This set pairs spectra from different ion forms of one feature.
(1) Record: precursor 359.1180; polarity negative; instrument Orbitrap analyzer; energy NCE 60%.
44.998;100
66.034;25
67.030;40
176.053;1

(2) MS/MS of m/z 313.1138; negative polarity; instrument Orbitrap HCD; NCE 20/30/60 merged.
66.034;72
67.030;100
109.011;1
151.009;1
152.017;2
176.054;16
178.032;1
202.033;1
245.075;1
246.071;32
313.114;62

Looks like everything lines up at 314.1198 from 359.1180 as [M+HCOO]-; 314.1211 from 313.1138 as [M-H]- neutral.
- What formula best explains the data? C16H18N4OS
- Main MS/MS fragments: from the [M-H]- precursor, 246.071 C12H12N3OS-; 176.054 C10H10NS-; 67.030 C3H3N2-; 66.034 C4H4N-
- Structure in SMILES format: O=C(CC(c1ccsc1)n1cccc1)NCCn1cccn1
